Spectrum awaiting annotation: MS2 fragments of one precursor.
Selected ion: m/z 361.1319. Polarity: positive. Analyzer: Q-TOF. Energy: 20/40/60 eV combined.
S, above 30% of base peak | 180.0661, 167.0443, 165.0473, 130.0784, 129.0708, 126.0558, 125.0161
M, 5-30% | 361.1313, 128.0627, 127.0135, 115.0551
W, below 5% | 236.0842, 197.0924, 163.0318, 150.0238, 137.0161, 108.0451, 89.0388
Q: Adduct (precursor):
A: [M+H]+
Q: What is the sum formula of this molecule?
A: C19H21ClN2O3
Q: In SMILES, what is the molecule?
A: Cc1cc(O)cc(=O)n1CCC(=O)NC(c1ccc(Cl)cc1)C1CC1
